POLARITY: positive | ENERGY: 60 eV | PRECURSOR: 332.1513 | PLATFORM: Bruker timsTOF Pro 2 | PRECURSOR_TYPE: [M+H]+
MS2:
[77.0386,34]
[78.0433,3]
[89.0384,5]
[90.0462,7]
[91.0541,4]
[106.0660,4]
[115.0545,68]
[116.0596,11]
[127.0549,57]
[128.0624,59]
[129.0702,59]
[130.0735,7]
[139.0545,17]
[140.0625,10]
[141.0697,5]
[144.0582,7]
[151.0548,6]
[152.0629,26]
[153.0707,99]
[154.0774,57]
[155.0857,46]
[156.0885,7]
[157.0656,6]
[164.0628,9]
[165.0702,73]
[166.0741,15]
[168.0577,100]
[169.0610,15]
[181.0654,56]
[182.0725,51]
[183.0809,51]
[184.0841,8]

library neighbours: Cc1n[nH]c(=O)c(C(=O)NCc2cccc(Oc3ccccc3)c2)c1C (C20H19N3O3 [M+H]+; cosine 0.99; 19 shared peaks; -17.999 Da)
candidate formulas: C19H17N5O (+2.2 ppm), C11H21F4N5S (-4.1 ppm), C10H25N3O7S (+8.2 ppm); 42 CHNOPSFCl formulas within 10 ppm
formula: C19H17N5O
smiles: Cc1cc(NCc2cccc(Oc3ccccc3)c2)n2ncnc2n1
name: 5-methyl-N-[(3-phenoxyphenyl)methyl]-[1,2,4]triazolo[1,5-a]pyrimidin-7-amine
